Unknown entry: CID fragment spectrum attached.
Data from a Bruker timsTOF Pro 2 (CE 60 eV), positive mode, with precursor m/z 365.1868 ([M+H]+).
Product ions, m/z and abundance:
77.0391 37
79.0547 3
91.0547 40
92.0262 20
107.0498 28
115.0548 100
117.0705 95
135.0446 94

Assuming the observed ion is [M+H]+, M is 365.1868 - 1.0073 = 364.1795 Da.
Accurate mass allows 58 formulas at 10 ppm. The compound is C22H24N2O3 (+2.3 ppm, 12 rings plus double bonds).
Fragment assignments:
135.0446 C8H7O2+, loss of C14H18N2O; methylenedioxybenzyl or methoxybenzoyl
117.0705 C9H9+, loss of C13H16N2O3
115.0548 C9H7+, loss of C13H18N2O3
91.0547 C7H7+, loss of C15H18N2O3
77.0391 C6H5+, loss of C16H20N2O3; phenyl
Substructure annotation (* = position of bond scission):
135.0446 *C(=O)c1ccc(OC)cc1
117.0705 *C1(c2ccccc2)CC1
115.0548 *C1(c2ccccc2)CC1
77.0391 *c1ccccc1
Answer: 1-(4-methoxybenzoyl)-4-(1-phenylcyclopropanecarbonyl)piperazine; C22H24N2O3; COc1ccc(C(=O)N2CCN(C(=O)C3(c4ccccc4)CC3)CC2)cc1
